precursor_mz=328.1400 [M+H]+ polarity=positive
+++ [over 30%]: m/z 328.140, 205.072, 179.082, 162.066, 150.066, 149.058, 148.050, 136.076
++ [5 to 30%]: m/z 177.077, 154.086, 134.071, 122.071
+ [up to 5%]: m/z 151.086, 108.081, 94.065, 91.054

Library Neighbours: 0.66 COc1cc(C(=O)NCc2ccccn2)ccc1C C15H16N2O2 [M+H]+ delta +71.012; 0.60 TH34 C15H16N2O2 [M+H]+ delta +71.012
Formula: C16H17N5O3
Groups: imide, urea
Smiles: CC1(c2cnccn2)NC(=O)N(Cc2noc3c2CCCC3)C1=O
Instrument: Orbitrap ID-X
Collision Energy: NCE 30
